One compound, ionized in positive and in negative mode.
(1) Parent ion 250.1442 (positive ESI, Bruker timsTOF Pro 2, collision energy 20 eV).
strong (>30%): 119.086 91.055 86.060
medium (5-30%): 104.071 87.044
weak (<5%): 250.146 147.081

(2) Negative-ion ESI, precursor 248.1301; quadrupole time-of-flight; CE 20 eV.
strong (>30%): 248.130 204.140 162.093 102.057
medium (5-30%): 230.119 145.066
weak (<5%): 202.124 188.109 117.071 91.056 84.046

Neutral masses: 249.1369 from 250.1442 as [M+H]+, 249.1374 from 248.1301 as [M-H]-.
{"formula": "C14H19NO3", "fragments": "from the [M-H]- precursor, 230.119 C14H16NO2-, 204.140 C13H18NO-, 162.093 C10H12NO-, 145.066 C10H9O-, 102.057 C4H8NO2-", "smiles": "CC(Cc1ccccc1)C(=O)NCCCC(=O)O", "name": "4-(2-benzylpropanamido)butanoic acid"}
